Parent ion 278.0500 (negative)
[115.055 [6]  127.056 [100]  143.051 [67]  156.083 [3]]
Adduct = [M-H]-
Formula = C13H13NO4S
Smiles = c1ccc2ccc(S(=O)(=O)N(C)CC(=O)O)cc2c1
Instrument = Bruker timsTOF Pro 2
Collision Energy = 60 eV
Ccs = 162.8
